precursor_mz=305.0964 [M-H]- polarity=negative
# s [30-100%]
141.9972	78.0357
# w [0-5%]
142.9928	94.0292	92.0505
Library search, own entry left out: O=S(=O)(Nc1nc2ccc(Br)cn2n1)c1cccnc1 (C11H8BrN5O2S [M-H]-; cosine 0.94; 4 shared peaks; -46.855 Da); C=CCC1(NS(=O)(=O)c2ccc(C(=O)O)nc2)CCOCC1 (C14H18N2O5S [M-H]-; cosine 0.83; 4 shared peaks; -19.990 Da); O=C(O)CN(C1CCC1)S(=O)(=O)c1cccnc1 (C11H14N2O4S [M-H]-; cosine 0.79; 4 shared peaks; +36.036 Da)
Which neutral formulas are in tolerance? C15H18N2O3S (-0.4 ppm), C11H14N8OS (+8.3 ppm), C7H14F4N6O3 (-8.7 ppm); 51 CHNOPSFCl formulas within 10 ppm
Neutral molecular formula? C15H18N2O3S
Annotated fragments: 141.9972 C5H4NO2S-, 78.0357 C5H4N-
Name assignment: N-(1-methoxy-2-phenylpropan-2-yl)pyridine-3-sulfonamide
Structural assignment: COCC(C)(NS(=O)(=O)c1cccnc1)c1ccccc1
Which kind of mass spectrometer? Bruker timsTOF Pro 2
CE: 40 eV
Collision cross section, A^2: 168.7
